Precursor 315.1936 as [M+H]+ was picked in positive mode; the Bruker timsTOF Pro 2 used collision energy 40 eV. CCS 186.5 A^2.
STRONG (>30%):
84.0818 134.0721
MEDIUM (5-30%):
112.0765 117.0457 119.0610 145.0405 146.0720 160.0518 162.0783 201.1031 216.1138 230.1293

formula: C16H22N6O
smiles: C1(C(=O)Nc2cccc(-c3nnnn3C(C)C)c2)CCCNC1
